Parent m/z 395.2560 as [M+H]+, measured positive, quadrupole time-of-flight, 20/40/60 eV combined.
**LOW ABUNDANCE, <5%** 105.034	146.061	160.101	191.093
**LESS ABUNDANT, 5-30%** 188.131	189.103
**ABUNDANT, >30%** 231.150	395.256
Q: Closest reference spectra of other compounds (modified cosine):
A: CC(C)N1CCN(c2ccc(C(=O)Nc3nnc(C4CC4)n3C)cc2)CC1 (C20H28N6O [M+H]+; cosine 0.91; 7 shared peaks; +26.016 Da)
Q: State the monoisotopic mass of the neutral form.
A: 394.2481
Q: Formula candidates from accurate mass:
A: C22H30N6O (+1.6 ppm), C16H32F2N6O3 (-4.2 ppm), C24H36F2S (-4.7 ppm), C26H34O3 (-5.3 ppm), C20H40Cl2N2O (-7.7 ppm); 40 CHNOPSFCl formulas within 10 ppm
Q: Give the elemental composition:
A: C22H30N6O
Q: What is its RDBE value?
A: 11
Q: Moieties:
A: amide, tertiary amine, aniline nitrogen, benzene ring, piperazine, pyrrolidine, pyrimidine
Q: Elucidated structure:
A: CC(C)N1CCN(c2ccc(C(=O)Nc3cncnc3N3CCCC3)cc2)CC1
